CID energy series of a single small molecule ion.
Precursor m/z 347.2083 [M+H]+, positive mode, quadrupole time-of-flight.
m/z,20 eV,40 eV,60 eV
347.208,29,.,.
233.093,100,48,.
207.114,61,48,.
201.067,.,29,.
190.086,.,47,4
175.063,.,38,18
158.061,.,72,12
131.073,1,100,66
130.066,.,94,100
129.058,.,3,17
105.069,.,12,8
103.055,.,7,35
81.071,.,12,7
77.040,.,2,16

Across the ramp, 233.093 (C12H13N2O3+) is the base peak at the low end and 130.066 (C9H8N+) at the high end.
1. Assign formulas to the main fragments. 233.093 C12H13N2O3+, 207.114 C11H15N2O2+, 201.067 C11H9N2O2+, 190.086 C11H12NO2+, 158.061 C10H8NO+, 131.073 C9H9N+, 130.066 C9H8N+, 129.058 C9H7N+
2. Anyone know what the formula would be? C18H26N4O3
3. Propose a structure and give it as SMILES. COC(=O)c1ccc(CNC(=O)NC2CCC(CN)C2)nc1C1CC1
4. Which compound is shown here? methyl 6-[({[3-(aminomethyl)cyclopentyl]carbamoyl}amino)methyl]-2-cyclopropylpyridine-3-carboxylate
